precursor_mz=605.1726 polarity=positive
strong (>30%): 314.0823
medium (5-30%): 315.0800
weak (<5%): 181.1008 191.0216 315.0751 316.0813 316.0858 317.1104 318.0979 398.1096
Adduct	[2M+Na]+
Formula	C15H17NO3S
Instrument	Bruker timsTOF Pro 2
Collision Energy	40 eV
Ccs	244.9
